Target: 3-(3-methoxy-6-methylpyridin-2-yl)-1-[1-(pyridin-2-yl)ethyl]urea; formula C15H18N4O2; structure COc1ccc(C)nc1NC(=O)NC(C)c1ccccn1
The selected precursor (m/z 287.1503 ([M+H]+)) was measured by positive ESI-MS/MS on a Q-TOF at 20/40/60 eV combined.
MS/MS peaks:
78.0344/2.3 92.0503/23.1 94.0531/2.5 106.0660/23.1
122.0483/2.9 122.0606/2.4 123.0924/17.0 124.0638/2.7
139.0875/5.1 150.0439/12.7 165.0670/100.0
